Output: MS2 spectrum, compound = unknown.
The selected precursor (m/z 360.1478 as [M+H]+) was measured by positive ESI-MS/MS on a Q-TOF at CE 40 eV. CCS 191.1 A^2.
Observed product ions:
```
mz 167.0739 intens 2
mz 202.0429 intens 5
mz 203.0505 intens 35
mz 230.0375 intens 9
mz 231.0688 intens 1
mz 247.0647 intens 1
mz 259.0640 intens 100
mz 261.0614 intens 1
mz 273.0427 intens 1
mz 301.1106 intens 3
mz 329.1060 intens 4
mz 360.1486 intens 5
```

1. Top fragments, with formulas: 329.1060 C18H18ClN2O2+; 259.0640 C14H12ClN2O+; 230.0375 C13H9ClNO+; 202.0429 C12H9ClN+
2. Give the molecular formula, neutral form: C19H22ClN3O2
3. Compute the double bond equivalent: 10
4. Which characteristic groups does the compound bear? amide; benzene ring; pyridine; aryl chloride
5. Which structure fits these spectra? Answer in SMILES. CNC(=O)C(C)(C)CNC(=O)c1cc(C2CC2)nc2ccc(Cl)cc12
